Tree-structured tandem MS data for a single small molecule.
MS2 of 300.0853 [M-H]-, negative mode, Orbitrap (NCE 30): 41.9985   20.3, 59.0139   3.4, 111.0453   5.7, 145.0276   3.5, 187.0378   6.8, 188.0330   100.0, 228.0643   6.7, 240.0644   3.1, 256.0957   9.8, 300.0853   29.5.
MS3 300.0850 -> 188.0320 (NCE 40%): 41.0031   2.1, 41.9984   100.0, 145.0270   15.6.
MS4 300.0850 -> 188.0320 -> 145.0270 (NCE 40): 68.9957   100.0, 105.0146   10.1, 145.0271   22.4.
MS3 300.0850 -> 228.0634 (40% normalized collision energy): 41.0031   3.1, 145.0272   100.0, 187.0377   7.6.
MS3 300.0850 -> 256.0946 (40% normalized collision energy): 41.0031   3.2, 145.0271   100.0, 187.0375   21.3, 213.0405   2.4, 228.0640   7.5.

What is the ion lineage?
C14H13F3NO3- -(FH5O3)-> C14H8F2N-
C14H13F3NO3- -(CO2)-> C13H13F3NO-
1. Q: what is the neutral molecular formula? C14H14F3NO3
2. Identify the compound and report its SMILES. O=C(O)CC1(NC(=O)c2cccc(C(F)(F)F)c2)CCC1
